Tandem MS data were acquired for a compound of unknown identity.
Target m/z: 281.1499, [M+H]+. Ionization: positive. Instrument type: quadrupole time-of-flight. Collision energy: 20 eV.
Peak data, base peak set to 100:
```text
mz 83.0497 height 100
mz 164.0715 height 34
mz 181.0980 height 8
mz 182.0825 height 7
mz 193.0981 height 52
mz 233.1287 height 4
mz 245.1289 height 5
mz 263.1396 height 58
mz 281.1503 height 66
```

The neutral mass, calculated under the [M+H]+ assumption, is 281.1499 - 1.0073 = 280.1426 Da.
For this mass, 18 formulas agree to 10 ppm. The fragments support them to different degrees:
C14H20N2O4 +1.1 ppm, 98%
C9H21ClN6O2 +4.2 ppm, 83%
C8H21N6O3P +4.8 ppm, 100%
Rather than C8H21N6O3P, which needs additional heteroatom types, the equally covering C14H20N2O4 is selected (+1.1 ppm, RDBE 6).
Identify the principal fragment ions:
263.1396 C14H19N2O3+, loss of water (H2O)
245.1289 C14H17N2O2+, loss of two waters (H4O2)
233.1287 C13H17N2O2+, loss of CH4O2
193.0981 C10H13N2O2+, loss of C4H8O2
181.0980 C9H13N2O2+, loss of C5H8O2
164.0715 C9H10NO2+, loss of C5H11NO2
83.0497 C5H7O+, loss of C9H14N2O3
Portions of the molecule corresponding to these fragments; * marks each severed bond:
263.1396 *C1(CNC(=O)c2coc(C3CCCC3)n2)CCOC1
193.0981 *CNC(=O)c1coc(C2CCCC2)n1
181.0980 *NC(=O)c1coc(C2CCCC2)n1
164.0715 *C(=O)c1coc(C2CCCC2)n1
The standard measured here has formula C14H20N2O4 and structure O=C(NCC1(O)CCOC1)c1coc(C2CCCC2)n1.
